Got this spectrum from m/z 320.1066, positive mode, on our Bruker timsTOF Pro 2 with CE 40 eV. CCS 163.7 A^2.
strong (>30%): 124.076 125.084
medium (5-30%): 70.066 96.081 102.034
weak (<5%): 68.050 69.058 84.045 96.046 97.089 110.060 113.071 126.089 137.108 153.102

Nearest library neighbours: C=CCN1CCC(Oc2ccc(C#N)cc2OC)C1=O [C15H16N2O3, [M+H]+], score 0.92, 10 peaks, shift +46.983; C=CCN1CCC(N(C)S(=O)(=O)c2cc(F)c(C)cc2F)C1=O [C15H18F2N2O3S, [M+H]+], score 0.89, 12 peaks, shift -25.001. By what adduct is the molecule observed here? [M+H]+. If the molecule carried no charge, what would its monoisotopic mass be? 319.0991. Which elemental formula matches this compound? C15H17N3O3S. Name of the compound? 2-cyano-N-methyl-N-[2-oxo-1-(prop-2-en-1-yl)pyrrolidin-3-yl]benzene-1-sulfonamide. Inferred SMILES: N1(CC=C)CCC(N(C)S(=O)(=O)c2ccccc2C#N)C1=O.
